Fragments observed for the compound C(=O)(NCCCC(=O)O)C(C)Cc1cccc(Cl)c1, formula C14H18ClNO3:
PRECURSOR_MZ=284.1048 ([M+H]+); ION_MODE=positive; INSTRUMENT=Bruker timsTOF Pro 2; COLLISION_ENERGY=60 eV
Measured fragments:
86.061	103	C4H8NO+
89.039	107	C7H5+
99.000	67
125.016	999	C7H6Cl+
